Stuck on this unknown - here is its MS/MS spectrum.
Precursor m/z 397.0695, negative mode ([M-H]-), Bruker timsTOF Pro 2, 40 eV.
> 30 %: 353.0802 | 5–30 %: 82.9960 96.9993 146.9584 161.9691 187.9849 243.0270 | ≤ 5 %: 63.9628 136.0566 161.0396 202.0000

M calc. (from [M-H]-): 397.0695 + 1.0073 = 398.0768 Da
230 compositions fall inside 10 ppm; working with C17H19FN2O4S2 (-0.6 ppm; RDBE 9).
Product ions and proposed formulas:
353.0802 C16H18FN2O2S2-, loss of carbon dioxide (CO2)
243.0270 C9H11N2O2S2-, loss of C8H7FO2
187.9849 C6H6NO2S2-, loss of C11H12FNO2
161.9691 C4H4NO2S2-, loss of C13H14FNO2
146.9584 C4H3O2S2-, loss of C13H15FN2O2
Matched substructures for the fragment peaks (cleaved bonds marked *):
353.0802 *C(c1ccc(F)cc1)N1CCC(NS(=O)(=O)c2cccs2)CC1
243.0270 *N1CCC(NS(=O)(=O)c2cccs2)CC1
161.9691 *NS(=O)(=O)c1cccs1
146.9584 *S(=O)(=O)c1cccs1
Identified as O=C(O)C(c1ccc(F)cc1)N1CCC(NS(=O)(=O)c2cccs2)CC1 (molecular formula C17H19FN2O4S2).
